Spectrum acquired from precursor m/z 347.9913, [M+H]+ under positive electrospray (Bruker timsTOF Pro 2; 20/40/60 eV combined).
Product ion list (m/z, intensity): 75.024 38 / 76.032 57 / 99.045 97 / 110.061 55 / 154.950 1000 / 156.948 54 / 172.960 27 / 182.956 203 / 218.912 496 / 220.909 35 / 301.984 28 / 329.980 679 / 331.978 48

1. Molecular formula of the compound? C12H14BrNO4S
2. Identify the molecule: (1s,3s)-3-(N-methyl-4-bromobenzenesulfonamido)cyclobutane-1-carboxylic acid
3. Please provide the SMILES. CN(C1CC(C(=O)O)C1)S(=O)(=O)c1ccc(Br)cc1
